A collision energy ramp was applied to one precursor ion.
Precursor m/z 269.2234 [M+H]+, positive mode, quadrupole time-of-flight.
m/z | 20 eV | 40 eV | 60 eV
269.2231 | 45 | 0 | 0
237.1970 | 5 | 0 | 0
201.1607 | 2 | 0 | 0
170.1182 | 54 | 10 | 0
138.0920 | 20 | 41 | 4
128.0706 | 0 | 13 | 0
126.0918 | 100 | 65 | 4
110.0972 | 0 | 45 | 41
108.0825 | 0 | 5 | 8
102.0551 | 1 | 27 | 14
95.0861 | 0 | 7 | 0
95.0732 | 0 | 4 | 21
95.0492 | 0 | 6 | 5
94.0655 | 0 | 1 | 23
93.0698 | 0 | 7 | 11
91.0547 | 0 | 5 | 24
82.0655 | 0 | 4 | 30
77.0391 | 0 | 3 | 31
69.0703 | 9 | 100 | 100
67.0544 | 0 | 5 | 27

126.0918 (C7H12NO+) dominates at low energy and 69.0703 (C5H9+) at high energy.
{"fragments": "170.1182 C9H16NO2+, 138.0920 C8H12NO+, 128.0706 C6H10NO2+, 126.0918 C7H12NO+, 110.0972 C7H12N+, 95.0732 C6H9N+, 94.0655 C6H8N+, 93.0698 C7H9+", "formula": "C15H28N2O2", "smiles": "C1C(COC)CCCCN1C(=O)N(C)C1CCCC1", "name": "N-cyclopentyl-3-(methoxymethyl)-N-methylazepane-1-carboxamide"}
